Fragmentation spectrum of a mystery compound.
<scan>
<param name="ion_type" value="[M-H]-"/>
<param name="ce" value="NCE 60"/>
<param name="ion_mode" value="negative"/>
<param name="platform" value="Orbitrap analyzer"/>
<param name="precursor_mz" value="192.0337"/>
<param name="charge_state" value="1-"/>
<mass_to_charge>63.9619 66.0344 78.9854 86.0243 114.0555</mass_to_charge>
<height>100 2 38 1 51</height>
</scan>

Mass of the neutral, [M-H]- basis: 192.0337 + 1.0073 = 193.0410 Da
Entry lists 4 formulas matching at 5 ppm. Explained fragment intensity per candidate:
C6H11NO4S +0.5 ppm, 100%
C9H8ClN3 +1.6 ppm, 1%
C5H9FN3O2P -3.4 ppm, 28%
Under C6H11NO4S, m/z 63.9619 reads as O2S-; under C5H9FN3O2P it has no valid formula.
Formula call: C6H11NO4S | +0.5 ppm | RDBE 2
Interpreting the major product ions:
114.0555 C5H8NO2-, loss of CH2O2S
78.9854 CH3O2S-, loss of C5H7NO2
63.9619 O2S-, loss of C6H10NO2
Here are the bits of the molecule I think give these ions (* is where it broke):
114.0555 *N1CCCC1C(=O)O
78.9854 *S(C)(=O)=O
Our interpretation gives 1-(methylsulfonyl)pyrrolidine-2-carboxylic acid (C6H11NO4S): CS(=O)(=O)N1CCCC1C(=O)O
